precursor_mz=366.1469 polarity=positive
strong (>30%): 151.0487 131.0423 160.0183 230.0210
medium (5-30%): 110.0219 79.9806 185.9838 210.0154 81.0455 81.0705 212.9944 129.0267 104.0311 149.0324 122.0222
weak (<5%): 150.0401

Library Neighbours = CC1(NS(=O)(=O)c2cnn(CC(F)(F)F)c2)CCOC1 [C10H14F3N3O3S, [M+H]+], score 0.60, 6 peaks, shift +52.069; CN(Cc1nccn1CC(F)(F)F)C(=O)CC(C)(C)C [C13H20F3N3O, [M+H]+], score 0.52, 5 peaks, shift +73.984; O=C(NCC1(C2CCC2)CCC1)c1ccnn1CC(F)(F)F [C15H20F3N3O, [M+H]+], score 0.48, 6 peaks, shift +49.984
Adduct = [M+H]+
Candidate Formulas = C10H20FN9O3S (+0.7 ppm), C16H25ClFNO5 (-2.5 ppm), C15H22F3N3O2S (+3.1 ppm), C15H17F2N7O2 (-4.3 ppm), C12H18F3N7O3 (-7.4 ppm); 85 CHNOPSFCl formulas within 10 ppm
Formula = C15H22F3N3O2S
Precursor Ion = C15H23F3N3O2S+
Fragments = 151.0487 C5H6F3N2+, 81.0705 C6H9+, 79.9806 H2NO2S+
Rdbe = 5
Smiles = FC(F)(F)Cn1cc(S(=O)(=O)NC2CC3CCC2(C)C3(C)C)cn1
Instrument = Bruker timsTOF Pro 2
Collision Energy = 60 eV
Ccs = 186.9
